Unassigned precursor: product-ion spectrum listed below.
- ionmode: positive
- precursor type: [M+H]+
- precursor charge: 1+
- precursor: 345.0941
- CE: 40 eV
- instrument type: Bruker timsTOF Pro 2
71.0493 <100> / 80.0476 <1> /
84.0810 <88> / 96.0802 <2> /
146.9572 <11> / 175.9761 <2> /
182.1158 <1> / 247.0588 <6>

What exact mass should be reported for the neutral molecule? 344.0864
PRECURSOR_FORMULA: C14H21N2O4S2+
Major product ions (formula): 247.0588 C9H15N2O2S2+; 146.9572 C4H3O2S2+; 84.0810 C5H10N+; 71.0493 C4H7O+
m/z 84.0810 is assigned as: C5H10N+
Neutral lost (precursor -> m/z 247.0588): C5H6O2
Which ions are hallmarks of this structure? 84.0810 = tetrahydropyridinium (piperidine type)
Q: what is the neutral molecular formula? C14H20N2O4S2
IHD? 6
Groups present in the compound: amide, sulfonamide, piperidine, thiophene
Can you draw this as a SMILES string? O=C(C1CCCO1)N1CCC(NS(=O)(=O)c2cccs2)CC1
What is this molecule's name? N-[1-(oxolane-2-carbonyl)piperidin-4-yl]thiophene-2-sulfonamide
